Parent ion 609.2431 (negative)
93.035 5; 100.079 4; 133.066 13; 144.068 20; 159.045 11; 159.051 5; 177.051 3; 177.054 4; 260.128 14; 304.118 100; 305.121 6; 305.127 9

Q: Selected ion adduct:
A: [2M-H]-
Q: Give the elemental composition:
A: C16H19NO5
Q: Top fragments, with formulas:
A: 304.118 C16H18NO5-, 260.128 C15H18NO3-, 159.045 C10H7O2-, 144.068 C6H10NO3-, 133.066 C9H9O-, 100.079 C5H10NO-, 93.035 C6H5O-
Q: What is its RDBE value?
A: 8
Q: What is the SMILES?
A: O=C(O)CC1CN(C(=O)C2COc3ccccc3C2)CCO1
Q: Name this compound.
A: 2-[4-(3,4-dihydro-2H-1-benzopyran-3-carbonyl)morpholin-2-yl]acetic acid
Q: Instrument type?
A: Bruker timsTOF Pro 2
Q: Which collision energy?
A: 40 eV
Q: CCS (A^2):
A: 226.9
